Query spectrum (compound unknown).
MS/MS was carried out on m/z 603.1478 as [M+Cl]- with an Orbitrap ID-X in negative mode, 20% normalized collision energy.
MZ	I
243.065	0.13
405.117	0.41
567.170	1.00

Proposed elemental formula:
C26H32O14
What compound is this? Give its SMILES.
OCC1OC(Oc2cc(O)cc(C=Cc3ccc(OC4OC(CO)C(O)C(O)C4O)cc3O)c2)C(O)C(O)C1O
Identify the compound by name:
Mulberroside A
